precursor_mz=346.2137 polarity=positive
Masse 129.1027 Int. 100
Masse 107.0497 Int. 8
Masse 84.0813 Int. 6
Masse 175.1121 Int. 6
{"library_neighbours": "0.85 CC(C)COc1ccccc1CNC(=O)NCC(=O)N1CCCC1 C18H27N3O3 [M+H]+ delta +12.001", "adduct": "[M+H]+", "neutral_mass": "345.2052", "candidate_formulas": "C16H28FN3O4 (+0.1 ppm), C19H27N3O3 (+3.4 ppm), C15H31F3NO2P (+5.7 ppm), C16H28F5NO (-7.8 ppm); 26 CHNOPSFCl formulas within 10 ppm", "formula": "C19H27N3O3", "fragments": "129.1027 C6H13N2O+; 107.0497 C7H7O+; 84.0813 C5H10N+", "diagnostic_ions": "84.0813 = tetrahydropyridinium (piperidine type)", "groups": "lactam; urea; benzene ring", "smiles": "CC1CCNC(=O)C1NC(=O)NCc1ccccc1OC1CCCC1", "instrument": "Bruker timsTOF Pro 2", "collision_energy": "20 eV", "ccs": "181.2"}
